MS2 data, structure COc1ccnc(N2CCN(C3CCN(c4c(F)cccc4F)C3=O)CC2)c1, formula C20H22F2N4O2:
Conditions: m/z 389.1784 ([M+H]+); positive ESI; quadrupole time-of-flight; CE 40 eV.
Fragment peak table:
151.087;100 [C8H11N2O+]
177.103;22 [C10H13N2O+]
142.047;5 [C7H6F2N+]
108.045;3 [C6H6NO+]
239.100;3 [C12H13F2N2O+]
Ion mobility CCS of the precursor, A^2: 188.2
